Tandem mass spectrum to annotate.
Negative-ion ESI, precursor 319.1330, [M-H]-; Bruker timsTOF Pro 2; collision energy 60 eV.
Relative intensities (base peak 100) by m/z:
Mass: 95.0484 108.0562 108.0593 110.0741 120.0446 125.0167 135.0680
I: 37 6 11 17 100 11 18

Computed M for [M-H]-: 319.1330 + 1.0073 = 320.1403
formula_candidates=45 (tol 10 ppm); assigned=C16H21ClN4O; error=-0.4 ppm; rdbe=8
Here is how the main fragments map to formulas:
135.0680 C6H7N4-, loss of C10H13ClO
125.0167 C7H6Cl-, loss of C9H14N4O
110.0741 C5H8N3-, loss of C11H12ClNO
108.0562 C5H6N3-, loss of C11H14ClNO
Fragments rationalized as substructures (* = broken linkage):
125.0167 *Cc1ccc(Cl)cc1
110.0741 *c1c(C)nn(C)c1N
108.0562 *c1c(C)nn(C)c1N
Compound: CCC(Cc1ccc(Cl)cc1)NC(=O)c1c(C)nn(C)c1N; Formula: C16H21ClN4O
